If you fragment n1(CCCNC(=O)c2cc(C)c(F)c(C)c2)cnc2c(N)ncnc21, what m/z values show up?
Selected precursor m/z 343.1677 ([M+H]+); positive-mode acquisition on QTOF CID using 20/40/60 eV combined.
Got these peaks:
77.039: 4%
103.055: 9%
123.061: 31% = C8H8F+
136.063: 6%
151.056: 100% = C9H8FO+
176.094: 6% = C8H10N5+
208.114: 55% = C12H15FNO+
343.168: 57% = C17H20FN6O+
Collision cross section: 185.7
